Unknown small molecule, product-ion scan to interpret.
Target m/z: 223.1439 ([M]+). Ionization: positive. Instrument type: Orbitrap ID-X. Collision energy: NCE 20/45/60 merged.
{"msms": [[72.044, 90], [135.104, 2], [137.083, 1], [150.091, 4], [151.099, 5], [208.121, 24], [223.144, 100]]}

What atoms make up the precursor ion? C12H19N2O2+
For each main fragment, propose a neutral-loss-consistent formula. 208.121 C11H16N2O2+, 151.099 C9H13NO+, 150.091 C9H12NO+, 72.044 C3H6NO+
Can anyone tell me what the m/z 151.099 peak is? C9H13NO+
Neutral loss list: CH3 (a methyl radical) to 208.121
From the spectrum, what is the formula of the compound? C12H19N2O2+
Structural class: Benzenoids > Benzene and substituted derivatives > Phenoxy compounds
Please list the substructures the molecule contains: quaternary ammonium; carbamate; benzene ring
Proposed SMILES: CN(C)C(=O)Oc1cccc([N+](C)(C)C)c1
Substance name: Neostigmine
